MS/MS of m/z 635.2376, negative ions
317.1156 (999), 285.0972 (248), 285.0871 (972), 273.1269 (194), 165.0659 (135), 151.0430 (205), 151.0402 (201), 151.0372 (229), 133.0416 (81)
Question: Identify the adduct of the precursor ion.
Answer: [2M-H]-
Question: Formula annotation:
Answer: C16H18N2O5
Question: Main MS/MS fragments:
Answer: 317.1156 C16H17N2O5-, 285.0871 C15H13N2O4-, 165.0659 C8H9N2O2-, 151.0430 C11H5N-, 151.0402 C8H7O3-, 133.0416 C7H5N2O-
Question: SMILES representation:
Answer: COC(=O)Nc1cccc(NC(=O)C2CC=CCC2C(=O)O)c1
Question: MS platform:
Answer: Bruker timsTOF Pro 2
Question: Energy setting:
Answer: 40 eV
Question: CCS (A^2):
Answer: 234.2
